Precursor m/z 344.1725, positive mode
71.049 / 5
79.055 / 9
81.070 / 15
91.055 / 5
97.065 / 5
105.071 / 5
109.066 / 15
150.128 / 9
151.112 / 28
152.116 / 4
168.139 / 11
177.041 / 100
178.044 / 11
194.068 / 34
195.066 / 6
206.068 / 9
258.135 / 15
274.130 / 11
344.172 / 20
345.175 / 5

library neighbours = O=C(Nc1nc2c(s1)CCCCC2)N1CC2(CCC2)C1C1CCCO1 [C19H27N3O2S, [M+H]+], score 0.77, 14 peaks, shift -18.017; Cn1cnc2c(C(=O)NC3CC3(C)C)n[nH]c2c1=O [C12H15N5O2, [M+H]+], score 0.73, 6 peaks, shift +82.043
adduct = [M+H]+
formula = C17H21N5O3
groups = amide, pyrazole, pyrimidine
smiles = Cn1cnc2c(C(=O)N3CC4(CCC4)C3C3CCCO3)n[nH]c2c1=O
instrument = Bruker timsTOF Pro 2
collision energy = stepped 20/40/60 eV
ccs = 181.5
